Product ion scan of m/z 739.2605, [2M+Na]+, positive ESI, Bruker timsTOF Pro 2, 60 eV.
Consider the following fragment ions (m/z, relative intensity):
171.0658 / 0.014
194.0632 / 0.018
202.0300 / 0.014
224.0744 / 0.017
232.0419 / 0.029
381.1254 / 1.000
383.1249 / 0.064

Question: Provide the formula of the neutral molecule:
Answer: C19H22N2O3S
Question: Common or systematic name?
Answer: N-(2-methoxy-5-methylphenyl)-2-({[(4-methylphenyl)carbamoyl]methyl}sulfanyl)acetamide
Question: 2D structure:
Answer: COc1ccc(C)cc1NC(=O)CSCC(=O)Nc1ccc(C)cc1
